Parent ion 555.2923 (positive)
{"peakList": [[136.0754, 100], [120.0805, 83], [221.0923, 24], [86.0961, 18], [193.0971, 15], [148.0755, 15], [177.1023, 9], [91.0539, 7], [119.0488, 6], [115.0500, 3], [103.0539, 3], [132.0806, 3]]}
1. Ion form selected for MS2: [M+H]+
2. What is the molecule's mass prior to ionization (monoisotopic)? 554.2853
3. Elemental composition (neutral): C28H38N6O6
4. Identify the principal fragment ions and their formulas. 221.0923 C11H13N2O3+; 193.0971 C10H13N2O2+; 177.1023 C10H13N2O+; 148.0755 C9H10NO+; 136.0754 C8H10NO+; 120.0805 C8H10N+; 91.0539 C7H7+; 86.0961 C5H12N+
5. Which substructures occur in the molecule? amide, phenol, primary amine, benzene ring
6. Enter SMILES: CC(C)CC(NC(=O)C(Cc1ccccc1)NC(=O)CNC(=O)CNC(=O)C(N)Cc1ccc(O)cc1)C(N)=O
7. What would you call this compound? Leu-Enkephalin amide
8. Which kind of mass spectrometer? Orbitrap ID-X
9. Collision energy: NCE 60%
